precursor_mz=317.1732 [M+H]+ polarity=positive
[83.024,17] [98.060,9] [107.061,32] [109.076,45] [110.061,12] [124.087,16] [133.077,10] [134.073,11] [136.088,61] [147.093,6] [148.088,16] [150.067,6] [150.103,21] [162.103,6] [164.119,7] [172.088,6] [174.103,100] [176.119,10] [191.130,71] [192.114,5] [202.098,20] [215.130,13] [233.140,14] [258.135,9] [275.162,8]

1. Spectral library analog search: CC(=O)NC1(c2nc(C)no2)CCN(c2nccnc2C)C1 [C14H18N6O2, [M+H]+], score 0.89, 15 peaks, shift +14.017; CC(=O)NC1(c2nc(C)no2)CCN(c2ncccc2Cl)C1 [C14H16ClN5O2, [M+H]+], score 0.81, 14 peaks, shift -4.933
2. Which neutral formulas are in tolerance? C20H25FS (-0.6 ppm), C14H25ClN4O2 (-2.2 ppm), C15H20N6O2 (+3.6 ppm), C10H20F4N6O (+7.8 ppm); 30 CHNOPSFCl formulas within 10 ppm
3. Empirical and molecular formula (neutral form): C15H20N6O2
4. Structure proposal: CC(=O)NC1(c2nc(C)no2)CCN(c2nc(C)cnc2C)C1
5. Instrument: Bruker timsTOF Pro 2
6. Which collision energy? 40 eV
